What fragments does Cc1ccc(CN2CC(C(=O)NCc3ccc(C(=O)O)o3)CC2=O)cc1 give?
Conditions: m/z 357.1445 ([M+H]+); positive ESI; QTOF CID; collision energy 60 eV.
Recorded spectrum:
77.039(0.160)
79.055(0.179)
103.055(0.162)
105.070(1.000)
125.024(0.033)
